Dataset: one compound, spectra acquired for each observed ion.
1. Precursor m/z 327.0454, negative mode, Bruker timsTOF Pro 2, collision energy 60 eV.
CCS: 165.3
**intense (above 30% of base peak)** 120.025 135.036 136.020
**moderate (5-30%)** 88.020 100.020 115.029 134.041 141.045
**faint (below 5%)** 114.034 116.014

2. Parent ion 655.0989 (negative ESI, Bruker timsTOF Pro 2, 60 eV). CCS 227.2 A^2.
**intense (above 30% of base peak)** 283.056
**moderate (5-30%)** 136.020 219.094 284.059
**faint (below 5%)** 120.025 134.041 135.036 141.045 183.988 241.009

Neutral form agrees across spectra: 328.0527 from 327.0454 as [M-H]-, 328.0531 from 655.0989 as [2M-H]-.
{"formula": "C13H13FN2O5S", "fragments": "from the [2M-H]- precursor, 283.056 C12H12FN2O3S-", "smiles": "N#Cc1ccc(S(=O)(=O)N2CCOCC2CC(=O)O)cc1F"}
